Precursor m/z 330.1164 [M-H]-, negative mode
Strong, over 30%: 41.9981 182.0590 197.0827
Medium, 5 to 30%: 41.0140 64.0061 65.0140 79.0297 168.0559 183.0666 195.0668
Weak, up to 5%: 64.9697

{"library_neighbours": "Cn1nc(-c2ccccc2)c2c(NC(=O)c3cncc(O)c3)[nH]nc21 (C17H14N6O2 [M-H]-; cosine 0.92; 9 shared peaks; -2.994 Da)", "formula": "C16H15F2N5O", "fragments": "197.0827 C11H9N4-, 182.0590 C10H6N4-, 41.9981 CNO-", "diagnostic_ions": "41.9981 = cyanate", "smiles": "C(F)(F)C1CC1C(=O)Nc1[nH]nc2c1c(-c1ccccc1)nn2C", "instrument": "Orbitrap ID-X", "collision_energy": "60% (normalized)"}
